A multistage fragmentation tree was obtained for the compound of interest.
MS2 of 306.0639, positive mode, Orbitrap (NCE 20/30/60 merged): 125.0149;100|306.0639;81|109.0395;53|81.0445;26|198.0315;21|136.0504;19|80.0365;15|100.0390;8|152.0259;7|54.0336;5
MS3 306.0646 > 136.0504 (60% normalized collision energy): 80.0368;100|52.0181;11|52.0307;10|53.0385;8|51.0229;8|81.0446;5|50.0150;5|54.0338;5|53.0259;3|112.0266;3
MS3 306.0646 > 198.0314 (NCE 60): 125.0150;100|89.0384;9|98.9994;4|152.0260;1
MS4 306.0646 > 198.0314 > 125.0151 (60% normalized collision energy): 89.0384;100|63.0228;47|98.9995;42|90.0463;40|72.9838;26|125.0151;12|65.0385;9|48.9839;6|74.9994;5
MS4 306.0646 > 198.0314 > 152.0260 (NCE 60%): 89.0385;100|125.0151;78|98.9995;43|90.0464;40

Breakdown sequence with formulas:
C14H13ClN3O3+ -(C8H7ClO2)-> C6H6N3O+
C14H13ClN3O3+ -(C5H4N2O)-> C9H9ClNO2+ -(C2H3NO2)-> C7H6Cl+
C14H13ClN3O3+ -(C5H4N2O)-> C9H9ClNO2+ -(CH2O2)-> C8H7ClN+
{"adduct": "[M+H]+", "formula": "C14H12ClN3O3", "smiles": "O=C(O)CN(Cc1ccc(Cl)cc1)C(=O)c1ccnnc1"}
